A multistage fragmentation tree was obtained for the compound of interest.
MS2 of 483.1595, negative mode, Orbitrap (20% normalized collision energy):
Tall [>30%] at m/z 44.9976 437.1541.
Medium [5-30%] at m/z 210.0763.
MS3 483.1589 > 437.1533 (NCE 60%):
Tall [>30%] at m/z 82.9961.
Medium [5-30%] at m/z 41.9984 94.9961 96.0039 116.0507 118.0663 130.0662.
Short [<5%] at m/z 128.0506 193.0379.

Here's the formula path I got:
C25H27N2O6S- -(CH2O2)-> C24H25N2O4S-
adduct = [M+HCOO]-
formula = C24H26N2O4S
smiles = COc1cc(C(=O)NCC(c2cccs2)N2CCc3ccccc32)cc(OC)c1OC
